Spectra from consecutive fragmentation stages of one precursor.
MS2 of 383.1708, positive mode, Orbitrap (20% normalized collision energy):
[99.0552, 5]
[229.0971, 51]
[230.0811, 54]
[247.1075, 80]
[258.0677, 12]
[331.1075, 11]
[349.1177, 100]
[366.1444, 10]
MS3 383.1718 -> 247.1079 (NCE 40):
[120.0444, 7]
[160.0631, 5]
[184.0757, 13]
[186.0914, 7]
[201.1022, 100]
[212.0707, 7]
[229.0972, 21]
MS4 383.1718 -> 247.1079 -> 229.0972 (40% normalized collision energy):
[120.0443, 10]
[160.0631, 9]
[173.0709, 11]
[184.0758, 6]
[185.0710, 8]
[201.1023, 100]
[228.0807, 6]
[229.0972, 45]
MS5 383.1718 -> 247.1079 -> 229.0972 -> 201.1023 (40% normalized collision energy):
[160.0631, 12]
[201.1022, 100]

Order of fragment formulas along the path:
C20H23N4O4+ -(C7H8N2O)-> C13H15N2O3+ -(H2O)-> C13H13N2O2+ -(CO)-> C12H13N2O+
- Precursor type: [M+H]+
- Formula: C20H22N4O4
- Structure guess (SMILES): c1ccc(C(N)=O)c(NC(=O)CCCCC(=O)Nc2ccccc2C(N)=O)c1
